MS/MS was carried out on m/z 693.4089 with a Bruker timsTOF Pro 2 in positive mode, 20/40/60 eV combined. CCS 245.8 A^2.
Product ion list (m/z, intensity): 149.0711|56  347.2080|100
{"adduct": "[2M+H]+", "neutral_mass": "346.2005", "formula": "C18H26N4O3", "precursor_ion": "C36H53N8O6+", "fragments": "347.2080 C18H27N4O3+, 149.0711 C8H9N2O+", "smiles": "CN(C)c1ccc(C(=O)N2CCC(C3CCC(C(N)=O)O3)CC2)cn1"}
